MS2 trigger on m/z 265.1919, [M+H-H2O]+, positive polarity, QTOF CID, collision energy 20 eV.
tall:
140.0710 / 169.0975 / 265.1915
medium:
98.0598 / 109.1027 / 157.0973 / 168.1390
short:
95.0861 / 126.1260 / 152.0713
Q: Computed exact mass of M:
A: 282.1943
Q: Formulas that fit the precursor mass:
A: C12H27FN2O4 (-1.1 ppm), C15H26N2O3 (+3.0 ppm), C15H26F4 (-6.6 ppm), C9H27N6O2P (+6.7 ppm), C8H23FN8O2 (+8.5 ppm); 11 CHNOPSFCl formulas within 10 ppm
Q: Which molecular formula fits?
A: C15H26N2O3
Q: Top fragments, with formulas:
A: 169.0975 C8H13N2O2+; 168.1390 C10H18NO+; 157.0973 C7H13N2O2+; 140.0710 C7H10NO2+; 109.1027 C8H13+; 98.0598 C5H8NO+
Q: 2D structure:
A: CC1(C)CCCC1(O)CNC(=O)CC1CCCC(=O)N1
